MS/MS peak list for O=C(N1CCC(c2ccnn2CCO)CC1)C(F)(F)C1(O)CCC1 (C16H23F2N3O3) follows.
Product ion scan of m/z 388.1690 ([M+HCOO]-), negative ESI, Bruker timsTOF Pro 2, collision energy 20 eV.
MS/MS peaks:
- MODERATE (5 to 30%): 94.010
- INTENSE (over 30%): 342.162 [C16H22F2N3O3-], 272.121 [C12H16F2N3O2-]
